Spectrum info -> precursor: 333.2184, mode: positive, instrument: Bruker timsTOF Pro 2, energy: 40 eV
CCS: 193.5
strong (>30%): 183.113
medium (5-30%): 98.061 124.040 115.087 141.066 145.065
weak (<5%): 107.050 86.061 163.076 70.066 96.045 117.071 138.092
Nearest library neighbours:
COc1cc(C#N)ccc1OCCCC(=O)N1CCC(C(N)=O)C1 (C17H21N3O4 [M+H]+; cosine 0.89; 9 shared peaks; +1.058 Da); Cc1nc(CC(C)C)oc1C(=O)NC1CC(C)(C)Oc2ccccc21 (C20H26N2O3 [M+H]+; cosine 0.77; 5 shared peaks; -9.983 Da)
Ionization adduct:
[M+H]+
Possible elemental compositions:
C19H28N2O3 (+3.4 ppm), C17H30F2N2S (+4.1 ppm), C14H26F2N6O (-7.5 ppm); 19 CHNOPSFCl formulas within 10 ppm
Anyone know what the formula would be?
C19H28N2O3
Informative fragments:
70.066 = pyrrolinium (proline/pyrrolidine immonium)
Give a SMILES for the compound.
CC(C)(C)c1ccc(OCCCC(=O)N2CCC(C(N)=O)C2)cc1
Known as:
1-[4-(4-tert-butylphenoxy)butanoyl]pyrrolidine-3-carboxamide
